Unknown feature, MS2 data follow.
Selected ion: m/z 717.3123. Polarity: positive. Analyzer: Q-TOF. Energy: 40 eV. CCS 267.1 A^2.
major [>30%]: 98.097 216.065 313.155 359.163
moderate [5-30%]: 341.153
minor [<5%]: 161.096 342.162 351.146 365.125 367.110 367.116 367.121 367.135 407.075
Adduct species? [2M+H]+. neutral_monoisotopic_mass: 358.1529. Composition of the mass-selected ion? C38H45N4O10+. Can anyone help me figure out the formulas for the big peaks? 313.155 C18H21N2O3+, 216.065 C12H10NO3+, 98.097 C6H12N+. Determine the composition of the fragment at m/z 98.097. C6H12N+. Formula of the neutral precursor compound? C19H22N2O5. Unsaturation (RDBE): 10. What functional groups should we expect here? carboxylic acid, amide, imide, benzene ring. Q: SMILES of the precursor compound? O=C(NC1(C(=O)O)CCCCC1)c1ccc(CN2C(=O)CCC2=O)cc1.
